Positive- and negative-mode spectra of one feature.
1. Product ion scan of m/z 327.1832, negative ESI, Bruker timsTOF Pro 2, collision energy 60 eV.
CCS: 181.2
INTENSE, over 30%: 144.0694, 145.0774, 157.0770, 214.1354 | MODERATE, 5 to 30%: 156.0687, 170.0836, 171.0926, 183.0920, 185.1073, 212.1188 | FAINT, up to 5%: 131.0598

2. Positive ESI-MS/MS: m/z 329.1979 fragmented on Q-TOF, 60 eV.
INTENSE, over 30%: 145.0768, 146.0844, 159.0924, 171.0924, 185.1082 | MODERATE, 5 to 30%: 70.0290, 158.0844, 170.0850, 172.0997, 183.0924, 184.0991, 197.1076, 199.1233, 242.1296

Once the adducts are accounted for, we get 328.1905 from 327.1832 as [M-H]-; 328.1906 from 329.1979 as [M+H]+.
What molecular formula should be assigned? C18H24N4O2. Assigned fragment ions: from the [M+H]+ precursor, 185.1082 C12H13N2+; 171.0924 C11H11N2+; 159.0924 C10H11N2+; 146.0844 C9H10N2+; 145.0768 C9H9N2+. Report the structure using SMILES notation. Cc1ccc2[nH]c(C3CCCN(C(=O)N4CCOCC4)C3)nc2c1.
